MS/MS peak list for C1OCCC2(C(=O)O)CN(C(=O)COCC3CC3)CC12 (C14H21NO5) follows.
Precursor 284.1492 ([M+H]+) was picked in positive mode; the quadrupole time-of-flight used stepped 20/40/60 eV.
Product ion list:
97.065 7 C6H9O+
126.092 46 C7H12NO+
172.097 10 C8H14NO3+
184.098 33 C9H14NO3+
230.103 100 C10H16NO5+
284.149 26 C14H22NO5+
CCS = 165.2
